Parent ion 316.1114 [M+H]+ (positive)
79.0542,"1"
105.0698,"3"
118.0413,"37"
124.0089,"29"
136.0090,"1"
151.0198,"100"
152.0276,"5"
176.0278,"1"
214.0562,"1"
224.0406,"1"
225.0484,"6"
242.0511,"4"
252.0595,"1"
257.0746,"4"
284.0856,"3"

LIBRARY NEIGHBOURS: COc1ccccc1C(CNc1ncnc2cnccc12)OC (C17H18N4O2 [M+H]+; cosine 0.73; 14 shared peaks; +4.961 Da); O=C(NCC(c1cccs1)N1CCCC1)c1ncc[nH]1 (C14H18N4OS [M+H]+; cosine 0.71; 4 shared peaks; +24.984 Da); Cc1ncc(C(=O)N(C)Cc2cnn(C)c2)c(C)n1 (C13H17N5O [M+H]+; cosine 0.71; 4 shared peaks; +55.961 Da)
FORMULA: C16H17N3O2S
FRAGMENTS: 284.0856 C15H14N3OS+; 152.0276 C6H6N3S+; 151.0198 C6H5N3S+; 118.0413 C8H6O+; 105.0698 C8H9+
SMILES: COc1ccccc1C(CNc1ncnc2ccsc12)OC
NAME: N-[2-Methoxy-2-(2-methoxyphenyl)ethyl]thieno[3,2-d]pyrimidin-4-amine
INSTRUMENT: Orbitrap ID-X
COLLISION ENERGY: NCE 60
